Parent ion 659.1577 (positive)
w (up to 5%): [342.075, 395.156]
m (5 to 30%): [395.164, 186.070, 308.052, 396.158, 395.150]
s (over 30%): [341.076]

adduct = [2M+Na]+
formula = C13H16F2N2O3S
precursor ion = C26H32F4N4NaO6S2+
name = 1-[4-(difluoromethyl)benzoyl]piperidine-3-sulfonamide
smiles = c1cc(C(=O)N2CCCC(S(N)(=O)=O)C2)ccc1C(F)F
instrument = Bruker timsTOF Pro 2
collision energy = 20 eV
ccs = 238.8
